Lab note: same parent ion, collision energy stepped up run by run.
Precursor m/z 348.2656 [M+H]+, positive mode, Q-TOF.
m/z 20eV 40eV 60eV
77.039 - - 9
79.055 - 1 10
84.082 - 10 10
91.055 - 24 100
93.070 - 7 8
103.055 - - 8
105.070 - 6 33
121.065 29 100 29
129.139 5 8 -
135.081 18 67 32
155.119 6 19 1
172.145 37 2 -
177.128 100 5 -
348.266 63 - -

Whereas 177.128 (C12H17O+) is the most intense fragment under gentle conditions, 91.055 (C7H7+) prevails under harsh ones.
Identify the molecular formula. C20H33N3O2. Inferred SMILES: CC(C)(C)C(NC(=O)N1CCC(CN(C)C)C1)c1ccccc1OC.
